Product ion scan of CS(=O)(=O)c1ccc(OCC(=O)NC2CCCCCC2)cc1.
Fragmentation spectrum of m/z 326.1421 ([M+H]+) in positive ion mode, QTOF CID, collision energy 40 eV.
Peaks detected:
#mass/charge,rel_int
185.028,100
106.042,25
107.050,19
183.023,18
155.017,15
78.047,5
151.063,3
123.044,3
109.029,3
173.028,3
77.039,2
105.034,2
79.054,2
